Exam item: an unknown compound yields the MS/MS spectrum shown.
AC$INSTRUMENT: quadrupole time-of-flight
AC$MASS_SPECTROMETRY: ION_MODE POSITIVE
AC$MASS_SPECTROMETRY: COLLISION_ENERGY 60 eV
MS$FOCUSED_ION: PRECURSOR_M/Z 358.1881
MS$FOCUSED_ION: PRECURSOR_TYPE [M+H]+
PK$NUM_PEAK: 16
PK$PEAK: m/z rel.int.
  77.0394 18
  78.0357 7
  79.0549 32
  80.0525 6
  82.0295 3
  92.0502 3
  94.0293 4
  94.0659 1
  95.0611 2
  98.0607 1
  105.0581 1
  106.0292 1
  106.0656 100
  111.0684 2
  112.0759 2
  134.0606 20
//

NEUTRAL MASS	357.1801
PRECURSOR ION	C18H24N5O3+
FRAGMENTS	134.0606 C8H8NO+, 106.0656 C7H8N+, 94.0293 C5H4NO+, 78.0357 C5H4N+, 77.0394 C6H5+
FORMULA	C18H23N5O3
RDBE	10
GROUPS	amide; tertiary amine; morpholine
NAME	4-[1-(1-cyclopropyl-1H-pyrrole-2-carbonyl)azetidin-3-yl]-3-(3-methyl-1,2,4-oxadiazol-5-yl)morpholine
SMILES	Cc1noc(C2COCCN2C2CN(C(=O)c3cccn3C3CC3)C2)n1
